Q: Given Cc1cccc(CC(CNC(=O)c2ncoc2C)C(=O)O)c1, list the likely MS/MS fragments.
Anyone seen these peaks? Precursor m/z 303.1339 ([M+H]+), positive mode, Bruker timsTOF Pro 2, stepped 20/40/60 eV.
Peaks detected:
* 68.0131; 3 <C3H2NO+>
* 84.0807; 5
* 91.0546; 33 <C7H7+>
* 105.0698; 3 <C8H9+>
* 110.0239; 80 <C5H4NO2+>
* 115.0554; 12 <C9H7+>
* 116.0629; 18 <C9H8+>
* 127.0500; 25 <C5H7N2O2+>
* 129.0693; 6 <C10H9+>
* 131.0862; 36 <C10H11+>
* 139.0498; 10 <C6H7N2O2+>
* 159.0808; 100 <C11H11O+>
* 285.1259; 3 <C16H17N2O3+>
* 286.1282; 2
